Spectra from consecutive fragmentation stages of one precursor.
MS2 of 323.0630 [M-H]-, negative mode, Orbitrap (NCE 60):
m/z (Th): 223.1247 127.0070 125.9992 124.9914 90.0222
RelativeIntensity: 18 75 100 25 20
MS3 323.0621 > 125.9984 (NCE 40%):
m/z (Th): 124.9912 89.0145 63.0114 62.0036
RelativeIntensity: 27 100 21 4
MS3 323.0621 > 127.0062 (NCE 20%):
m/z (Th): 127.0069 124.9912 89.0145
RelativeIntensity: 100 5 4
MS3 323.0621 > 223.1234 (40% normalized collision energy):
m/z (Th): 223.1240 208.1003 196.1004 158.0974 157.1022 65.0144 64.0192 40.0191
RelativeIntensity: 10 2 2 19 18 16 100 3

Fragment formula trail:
C15H16ClN2O2S- -(C10H13O2S)-> C5H3ClN2-
C15H16ClN2O2S- -(C10H12O2S)-> C5H4ClN2-
FORMULA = C15H17ClN2O2S
SMILES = Cc1cc(C)c(C)c(S(=O)(=O)Nc2ccc(Cl)cn2)c1C
